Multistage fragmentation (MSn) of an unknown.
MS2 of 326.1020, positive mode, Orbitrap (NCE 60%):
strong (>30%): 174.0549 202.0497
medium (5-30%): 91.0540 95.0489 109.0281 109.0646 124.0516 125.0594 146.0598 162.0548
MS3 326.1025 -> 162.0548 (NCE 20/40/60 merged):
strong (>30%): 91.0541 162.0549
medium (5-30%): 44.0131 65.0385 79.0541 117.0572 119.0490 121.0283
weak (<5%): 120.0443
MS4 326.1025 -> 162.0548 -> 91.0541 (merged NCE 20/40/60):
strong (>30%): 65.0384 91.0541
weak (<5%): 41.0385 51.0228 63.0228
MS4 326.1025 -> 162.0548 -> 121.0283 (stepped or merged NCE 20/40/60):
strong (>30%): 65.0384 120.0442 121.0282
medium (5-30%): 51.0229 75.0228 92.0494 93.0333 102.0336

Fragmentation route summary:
C18H16NO5+ -(C9H8O3)-> C9H8NO2+ -(C2HNO2)-> C7H7+
C18H16NO5+ -(C9H8O3)-> C9H8NO2+ -(C2H3N)-> C7H5O2+
Question: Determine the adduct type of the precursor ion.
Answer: [M+H]+
Question: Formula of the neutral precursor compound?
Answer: C18H15NO5
Question: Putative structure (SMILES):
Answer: o1c(=O)cc(NC(=O)COc2ccc(OC)cc2)c2ccccc12
Question: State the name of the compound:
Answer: 2-(4-methoxyphenoxy)-N-(2-oxo-2H-chromen-4-yl)acetamide
